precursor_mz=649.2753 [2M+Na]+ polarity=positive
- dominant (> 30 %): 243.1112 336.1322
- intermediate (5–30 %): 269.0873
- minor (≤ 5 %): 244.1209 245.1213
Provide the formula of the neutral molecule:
C17H19N3O3
MS2 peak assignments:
336.1322 C17H19N3NaO3+, 243.1112 C12H16N2NaO2+
SMILES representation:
COc1ccccc1N1CCCC(NC(=O)c2ccc[nH]2)C1=O
Identified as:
N-[1-(2-methoxyphenyl)-2-oxopiperidin-3-yl]-1H-pyrrole-2-carboxamide
Which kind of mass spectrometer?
Bruker timsTOF Pro 2
Which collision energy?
60 eV
Collision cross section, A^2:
237.4
